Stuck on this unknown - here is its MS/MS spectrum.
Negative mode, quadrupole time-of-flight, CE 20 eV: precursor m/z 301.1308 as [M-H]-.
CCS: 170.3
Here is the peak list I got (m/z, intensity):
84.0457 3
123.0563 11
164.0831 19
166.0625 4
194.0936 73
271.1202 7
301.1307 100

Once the [M-H]- adduct is accounted for, M = 301.1308 + 1.0073 = 302.1381 Da.
Accurate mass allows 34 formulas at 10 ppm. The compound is C15H18N4O3 (+0.6 ppm, 9 rings plus double bonds).
Fragment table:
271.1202 C14H15N4O2-, loss of formaldehyde (CH2O)
194.0936 C9H12N3O2-, loss of C6H5NO
166.0625 C7H8N3O2-, loss of C8H9NO
164.0831 C8H10N3O-, loss of C7H7NO2
123.0563 C6H7N2O-, loss of C9H10N2O2
84.0457 C4H6NO-, loss of C11H11N3O2
Each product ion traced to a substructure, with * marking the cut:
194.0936 *NC(=O)C1CCOC1c1nccn1C
123.0563 *NCc1ncccc1O
Match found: C15H18N4O3 / Cn1ccnc1C1OCCC1C(=O)NCc1ncccc1O
